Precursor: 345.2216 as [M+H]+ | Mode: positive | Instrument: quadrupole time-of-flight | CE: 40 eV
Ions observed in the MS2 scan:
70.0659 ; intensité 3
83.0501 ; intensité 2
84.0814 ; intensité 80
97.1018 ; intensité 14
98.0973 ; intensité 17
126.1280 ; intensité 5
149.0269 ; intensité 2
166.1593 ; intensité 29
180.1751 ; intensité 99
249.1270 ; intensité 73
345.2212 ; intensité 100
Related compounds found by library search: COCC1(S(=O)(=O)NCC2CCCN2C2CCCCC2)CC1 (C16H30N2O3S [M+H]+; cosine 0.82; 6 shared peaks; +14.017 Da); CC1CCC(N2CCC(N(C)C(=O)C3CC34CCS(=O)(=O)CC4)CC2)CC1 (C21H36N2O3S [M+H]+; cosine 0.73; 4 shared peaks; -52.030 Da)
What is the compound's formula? C17H32N2O3S
Are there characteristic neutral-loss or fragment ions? 70.0659 = pyrrolinium (proline/pyrrolidine immonium)
Proposed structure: O=S(=O)(CC1CCOC1)NCC1CCCN1CC1CCCCC1
